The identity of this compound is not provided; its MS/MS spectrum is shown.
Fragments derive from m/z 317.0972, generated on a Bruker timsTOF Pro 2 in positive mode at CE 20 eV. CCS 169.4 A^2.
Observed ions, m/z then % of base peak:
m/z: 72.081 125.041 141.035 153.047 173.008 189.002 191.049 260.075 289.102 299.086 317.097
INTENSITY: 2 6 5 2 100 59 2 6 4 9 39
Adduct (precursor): [M+H]+
What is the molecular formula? C13H17FN2O4S
Inferred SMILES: COc1ccc(S(=O)(=O)NC2C(=O)NCC2(C)C)cc1F
